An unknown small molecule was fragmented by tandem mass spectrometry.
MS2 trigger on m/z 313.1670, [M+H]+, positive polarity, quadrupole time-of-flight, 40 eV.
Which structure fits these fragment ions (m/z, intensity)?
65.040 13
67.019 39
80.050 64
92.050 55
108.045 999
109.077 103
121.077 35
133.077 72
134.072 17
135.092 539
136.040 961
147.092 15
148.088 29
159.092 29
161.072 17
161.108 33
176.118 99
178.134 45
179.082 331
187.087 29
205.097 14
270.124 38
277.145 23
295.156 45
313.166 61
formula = C17H20N4O2
smiles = Cc1ccnc(N2CCN(C(=O)c3cc(C)nc(O)c3)CC2)c1
name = 6-methyl-4-[4-(4-methylpyridin-2-yl)piperazine-1-carbonyl]pyridin-2-ol
